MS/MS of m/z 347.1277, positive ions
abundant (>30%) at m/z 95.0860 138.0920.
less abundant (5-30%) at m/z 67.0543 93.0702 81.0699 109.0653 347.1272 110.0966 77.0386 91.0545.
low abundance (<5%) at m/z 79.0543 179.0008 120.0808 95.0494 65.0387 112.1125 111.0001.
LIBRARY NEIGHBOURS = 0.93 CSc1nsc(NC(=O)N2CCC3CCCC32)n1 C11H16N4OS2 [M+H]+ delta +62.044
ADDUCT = [M+H]+
NEUTRAL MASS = 346.1197
FORMULA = C17H19ClN4O2
FRAGMENTS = 138.0920 C8H12NO+; 110.0966 C7H12N+; 109.0653 C7H9O+; 95.0860 C7H11+; 93.0702 C7H9+; 81.0699 C6H9+; 77.0386 C6H5+; 67.0543 C5H7+
GROUPS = urea, benzene ring, pyrrolidine, aryl chloride
SMILES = C12(CCC1)CCN(C(=O)NCc1nc(-c3cccc(Cl)c3)no1)C2
INSTRUMENT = Bruker timsTOF Pro 2
COLLISION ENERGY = 20/40/60 eV combined
CCS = 187.9
